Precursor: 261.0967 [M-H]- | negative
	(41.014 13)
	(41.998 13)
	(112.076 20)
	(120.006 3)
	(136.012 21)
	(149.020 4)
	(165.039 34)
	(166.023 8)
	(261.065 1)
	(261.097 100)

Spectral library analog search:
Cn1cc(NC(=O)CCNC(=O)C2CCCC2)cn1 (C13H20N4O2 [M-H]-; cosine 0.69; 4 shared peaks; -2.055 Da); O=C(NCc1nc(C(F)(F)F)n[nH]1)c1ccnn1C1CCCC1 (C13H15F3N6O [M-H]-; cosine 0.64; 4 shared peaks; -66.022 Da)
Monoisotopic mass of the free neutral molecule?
262.1041
Determine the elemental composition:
C10H13F3N4O
Which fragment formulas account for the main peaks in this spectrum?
165.039 C4H4F3N4-, 136.012 C3HF3N3-, 112.076 C6H10NO-
Canonical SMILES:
O=C(NCc1nc(C(F)(F)F)n[nH]1)C1CCCC1
Instrument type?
Orbitrap ID-X
Energy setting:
NCE 20/45/60 merged
